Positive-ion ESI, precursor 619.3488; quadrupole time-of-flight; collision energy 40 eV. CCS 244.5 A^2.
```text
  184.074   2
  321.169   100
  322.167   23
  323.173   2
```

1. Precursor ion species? [2M+Na]+
2. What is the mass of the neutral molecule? 298.1794
3. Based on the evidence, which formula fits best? C17H22N4O
4. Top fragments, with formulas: 321.169 C17H22N4NaO+
5. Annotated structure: CC1CC(C)CN(C(=O)Cn2cnc(-c3ccccc3)n2)C1
6. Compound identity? 1-(3,5-dimethylpiperidin-1-yl)-2-(3-phenyl-1H-1,2,4-triazol-1-yl)ethan-1-one
